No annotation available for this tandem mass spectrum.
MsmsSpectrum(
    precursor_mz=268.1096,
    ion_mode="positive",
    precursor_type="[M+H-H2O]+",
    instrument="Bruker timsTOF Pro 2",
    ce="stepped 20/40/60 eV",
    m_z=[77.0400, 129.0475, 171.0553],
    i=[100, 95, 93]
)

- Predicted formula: C15H15N3O3
- Give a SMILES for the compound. O=C(NC1CC(C(=O)O)C1)c1cnn(-c2ccccc2)c1
- Common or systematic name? (1s,3s)-3-(1-phenyl-1H-pyrazole-4-amido)cyclobutane-1-carboxylic acid
